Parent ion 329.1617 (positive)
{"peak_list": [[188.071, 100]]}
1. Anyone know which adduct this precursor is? [M+H]+
2. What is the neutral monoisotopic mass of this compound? 328.1535
3. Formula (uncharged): C17H20N4O3
4. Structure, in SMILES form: Cc1noc(C(C)(C)NC(=O)c2ccc(N3CCCC3=O)cc2)n1
5. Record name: N-[2-(3-methyl-1,2,4-oxadiazol-5-yl)propan-2-yl]-4-(2-oxopyrrolidin-1-yl)benzamide
6. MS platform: Bruker timsTOF Pro 2
7. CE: 20 eV
8. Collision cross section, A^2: 183.9
